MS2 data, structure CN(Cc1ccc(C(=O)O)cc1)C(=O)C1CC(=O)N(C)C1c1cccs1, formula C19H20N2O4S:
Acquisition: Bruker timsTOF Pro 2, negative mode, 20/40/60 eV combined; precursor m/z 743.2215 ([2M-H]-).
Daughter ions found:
peak_mz | I(rel)
---: | ---:
371.107 | 100
327.107 | 4
149.007 | 2
CCS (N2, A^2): 275.8
